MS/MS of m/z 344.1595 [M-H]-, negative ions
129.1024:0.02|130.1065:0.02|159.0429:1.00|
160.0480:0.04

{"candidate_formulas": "C16H22F3N3O2 (+1.1 ppm), C15H27ClF3NO2 (-4.2 ppm), C14H30ClFNO3P (+9.2 ppm); 47 CHNOPSFCl formulas within 10 ppm", "formula": "C16H22F3N3O2", "smiles": "CC(C)CC(NC(N)=O)C(=O)NCCc1ccc(C(F)(F)F)cc1", "instrument": "Bruker timsTOF Pro 2", "collision_energy": "40 eV", "ccs": "182.3"}
